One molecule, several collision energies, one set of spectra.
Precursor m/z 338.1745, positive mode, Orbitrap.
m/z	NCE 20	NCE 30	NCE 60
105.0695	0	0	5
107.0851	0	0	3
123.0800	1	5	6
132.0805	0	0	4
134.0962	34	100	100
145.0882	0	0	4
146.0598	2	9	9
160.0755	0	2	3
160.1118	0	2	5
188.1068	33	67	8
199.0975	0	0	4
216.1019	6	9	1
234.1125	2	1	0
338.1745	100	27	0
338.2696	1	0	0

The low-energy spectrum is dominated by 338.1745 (C21H24NO3+), the high-energy spectrum by 134.0962 (C9H12N+).
{"adduct": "[M+H]+", "fragments": "188.1068 C12H14NO+; 134.0962 C9H12N+", "formula": "C21H23NO3", "smiles": "Cc1ccc(OC(=O)C2CC(=O)N(c3ccc(C)c(C)c3)C2)cc1C", "name": "3,4-dimethylphenyl 1-(3,4-dimethylphenyl)-5-oxo-3-pyrrolidinecarboxylate"}
